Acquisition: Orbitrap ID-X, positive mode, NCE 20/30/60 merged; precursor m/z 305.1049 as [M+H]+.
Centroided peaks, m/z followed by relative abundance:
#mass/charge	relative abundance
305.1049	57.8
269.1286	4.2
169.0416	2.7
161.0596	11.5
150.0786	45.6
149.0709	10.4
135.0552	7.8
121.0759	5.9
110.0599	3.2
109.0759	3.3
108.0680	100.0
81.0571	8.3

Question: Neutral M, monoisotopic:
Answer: 304.0979
Question: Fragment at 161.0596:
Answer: C10H9O2+
Question: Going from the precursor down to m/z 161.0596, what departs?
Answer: C6H9ClN2
Question: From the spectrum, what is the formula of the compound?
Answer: C16H17ClN2O2
Question: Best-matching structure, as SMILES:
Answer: Cc1cc(C)c(OCC(=O)Nc2cccc(C)n2)c(Cl)c1
